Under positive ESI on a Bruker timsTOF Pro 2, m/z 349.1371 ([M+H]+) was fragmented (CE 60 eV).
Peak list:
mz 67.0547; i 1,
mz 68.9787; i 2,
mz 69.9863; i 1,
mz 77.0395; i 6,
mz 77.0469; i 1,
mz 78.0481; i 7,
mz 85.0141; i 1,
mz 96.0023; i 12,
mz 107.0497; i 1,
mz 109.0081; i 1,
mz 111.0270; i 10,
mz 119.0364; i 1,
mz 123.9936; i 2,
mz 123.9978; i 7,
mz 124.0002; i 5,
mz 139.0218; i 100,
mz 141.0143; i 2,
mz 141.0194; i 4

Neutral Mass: 348.1308
Formula: C18H21FN2O2S
Groups: amide; benzene ring; thiophene; aryl fluoride
Smiles: CCc1ccc(C(=O)N(CC)CC(=O)NCc2ccc(F)cc2)s1
Name: 2-[N-ethyl-1-(5-ethylthiophen-2-yl)formamido]-N-[(4-fluorophenyl)methyl]acetamide
